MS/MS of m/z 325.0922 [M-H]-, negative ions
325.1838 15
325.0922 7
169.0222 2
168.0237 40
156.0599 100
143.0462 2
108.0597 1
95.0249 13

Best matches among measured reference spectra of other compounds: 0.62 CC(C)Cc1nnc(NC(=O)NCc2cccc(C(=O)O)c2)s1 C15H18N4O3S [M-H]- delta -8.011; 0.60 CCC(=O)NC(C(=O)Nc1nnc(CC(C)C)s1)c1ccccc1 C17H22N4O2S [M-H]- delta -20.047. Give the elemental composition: C12H18N6OS2. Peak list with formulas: 168.0237 C6H6N3OS-, 156.0599 C6H10N3S-. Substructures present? urea; thiazole. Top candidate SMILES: CNc1nc(CNC(=O)Nc2nnc(C(C)(C)C)s2)cs1. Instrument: Bruker timsTOF Pro 2. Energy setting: 20 eV. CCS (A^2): 187.6.
